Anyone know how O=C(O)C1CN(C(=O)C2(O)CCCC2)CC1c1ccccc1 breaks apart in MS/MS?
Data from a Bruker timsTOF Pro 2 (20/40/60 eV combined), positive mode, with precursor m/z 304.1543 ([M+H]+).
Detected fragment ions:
91.0551 91 C7H7+
95.0499 328 C6H7O+
115.0551 59 C9H7+
117.0708 80 C9H9+
127.0554 161 C10H7+
128.0626 241 C10H8+
129.0709 529 C10H9+
144.0816 34 C10H10N+
145.0664 161 C10H9O+
157.0659 114 C11H9O+
172.0769 154 C11H10NO+
174.0926 240 C11H12NO+
190.0873 30 C11H12NO2+
192.1029 487 C11H14NO2+
200.0712 52 C12H10NO2+
218.0820 378 C12H12NO3+
258.1495 148 C16H20NO2+
268.1338 73 C17H18NO2+
286.1442 999 C17H20NO3+
304.1543 247 C17H22NO4+
